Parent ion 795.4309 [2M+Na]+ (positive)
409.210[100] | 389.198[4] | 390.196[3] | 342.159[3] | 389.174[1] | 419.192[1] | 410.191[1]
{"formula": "C22H30N2O4", "instrument": "Bruker timsTOF Pro 2", "collision_energy": "20 eV", "ccs": "281.9"}
